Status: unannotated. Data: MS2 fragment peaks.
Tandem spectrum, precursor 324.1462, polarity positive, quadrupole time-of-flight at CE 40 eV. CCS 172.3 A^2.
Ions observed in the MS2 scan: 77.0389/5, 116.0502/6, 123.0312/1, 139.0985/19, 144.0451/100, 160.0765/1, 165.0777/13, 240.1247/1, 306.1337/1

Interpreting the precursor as [M+H]+ gives M = 324.1462 - 1.0073, i.e. 323.1389 Da.
Of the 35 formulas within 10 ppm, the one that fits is C17H17N5O2 (+2.2 ppm, RDBE 12).
So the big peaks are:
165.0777 C7H9N4O+, loss of C10H9NO
144.0451 C9H6NO+, loss of C8H12N4O
139.0985 C6H11N4+, loss of C11H7NO2
116.0502 C8H6N+, loss of C9H12N4O2
77.0389 C6H5+, loss of C11H13N5O2; phenyl
So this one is 5-methyl-3-phenyl-N-{5H,6H,7H,8H-[1,2,4]triazolo[4,3-a]pyridin-3-yl}-1,2-oxazole-4-carboxamide, C17H17N5O2, with SMILES Cc1onc(-c2ccccc2)c1C(=O)Nc1nnc2n1CCCC2.
Caveat: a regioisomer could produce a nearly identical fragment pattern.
